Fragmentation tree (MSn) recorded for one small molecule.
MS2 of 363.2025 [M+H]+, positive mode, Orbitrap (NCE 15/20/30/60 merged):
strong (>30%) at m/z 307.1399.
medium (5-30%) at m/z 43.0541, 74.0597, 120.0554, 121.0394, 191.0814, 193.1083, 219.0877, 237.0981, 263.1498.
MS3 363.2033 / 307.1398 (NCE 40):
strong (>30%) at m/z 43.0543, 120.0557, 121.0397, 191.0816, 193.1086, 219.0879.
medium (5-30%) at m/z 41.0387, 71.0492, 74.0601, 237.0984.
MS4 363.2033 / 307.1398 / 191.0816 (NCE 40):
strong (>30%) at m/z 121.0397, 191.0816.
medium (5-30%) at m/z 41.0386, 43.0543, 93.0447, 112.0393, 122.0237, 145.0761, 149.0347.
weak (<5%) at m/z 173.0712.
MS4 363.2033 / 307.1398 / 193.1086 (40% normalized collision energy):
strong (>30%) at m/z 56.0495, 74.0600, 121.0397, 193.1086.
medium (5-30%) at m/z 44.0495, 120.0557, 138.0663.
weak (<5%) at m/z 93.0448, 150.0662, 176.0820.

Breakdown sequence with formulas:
C18H27N4O4+, minus C4H8 gives C14H19N4O4+, minus C4H8N2O2 gives C10H11N2O2+
C18H27N4O4+, minus C4H8 gives C14H19N4O4+, minus C5H6O3 gives C9H13N4O+
Question: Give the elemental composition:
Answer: C18H26N4O4
Question: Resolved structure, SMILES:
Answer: CC(C)(C)OC(=O)N1CC(NC(=O)c2cccnc2NC(=O)C(C)C)C1
